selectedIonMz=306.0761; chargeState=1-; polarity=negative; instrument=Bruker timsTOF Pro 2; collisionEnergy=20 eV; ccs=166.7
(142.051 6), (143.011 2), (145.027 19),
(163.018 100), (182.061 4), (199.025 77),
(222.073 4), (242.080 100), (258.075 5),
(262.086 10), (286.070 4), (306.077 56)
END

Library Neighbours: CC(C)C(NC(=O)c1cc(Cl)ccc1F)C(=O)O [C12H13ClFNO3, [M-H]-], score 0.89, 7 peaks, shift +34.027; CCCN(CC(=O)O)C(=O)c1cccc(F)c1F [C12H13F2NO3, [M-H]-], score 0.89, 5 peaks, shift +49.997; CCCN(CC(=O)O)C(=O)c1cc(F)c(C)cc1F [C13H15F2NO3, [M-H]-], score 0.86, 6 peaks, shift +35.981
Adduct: [M-H]-
Neutral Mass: 307.0832
Formula: C13H13F4NO3
Rdbe: 6
Name: (2S)-2-{[2-fluoro-3-(trifluoromethyl)phenyl]formamido}-3-methylbutanoic acid
Smiles: CC(C)C(NC(=O)c1cccc(C(F)(F)F)c1F)C(=O)O
